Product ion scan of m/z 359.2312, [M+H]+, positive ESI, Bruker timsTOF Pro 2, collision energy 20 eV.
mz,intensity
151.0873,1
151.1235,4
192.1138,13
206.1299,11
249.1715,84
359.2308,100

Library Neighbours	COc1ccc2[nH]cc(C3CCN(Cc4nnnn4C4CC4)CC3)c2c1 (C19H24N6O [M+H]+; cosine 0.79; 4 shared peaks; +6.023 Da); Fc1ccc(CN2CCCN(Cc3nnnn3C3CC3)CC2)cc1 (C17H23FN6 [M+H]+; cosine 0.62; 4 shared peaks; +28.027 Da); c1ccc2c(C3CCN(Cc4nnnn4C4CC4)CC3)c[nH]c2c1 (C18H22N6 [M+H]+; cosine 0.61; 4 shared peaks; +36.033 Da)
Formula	C17H26N8O
Fragments	249.1715 C13H21N4O+; 206.1299 C11H16N3O+; 192.1138 C10H14N3O+; 151.1235 C9H15N2+
Smiles	CCc1noc(C23CCN(C)CC2CN(Cc2nnnn2C2CC2)C3)n1
